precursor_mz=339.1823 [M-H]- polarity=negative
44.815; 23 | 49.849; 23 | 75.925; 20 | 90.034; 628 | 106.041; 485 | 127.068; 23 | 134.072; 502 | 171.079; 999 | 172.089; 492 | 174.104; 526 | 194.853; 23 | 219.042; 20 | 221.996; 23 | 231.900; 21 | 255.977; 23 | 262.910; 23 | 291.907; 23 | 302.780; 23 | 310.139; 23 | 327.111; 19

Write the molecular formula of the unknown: C19H24N4O2. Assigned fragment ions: 174.104 C10H12N3-, 172.089 C10H10N3-, 134.072 C7H8N3-, 106.041 C5H4N3-, 90.034 C6H4N-. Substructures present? amide; pyrrolidine; furan. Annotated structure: Cc1coc(C)c1C(=O)N1CC(c2nc(C3CC3)n[nH]2)C(C2CC2)C1. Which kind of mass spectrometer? Bruker timsTOF Pro 2. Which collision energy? 60 eV. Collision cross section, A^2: 198.8.
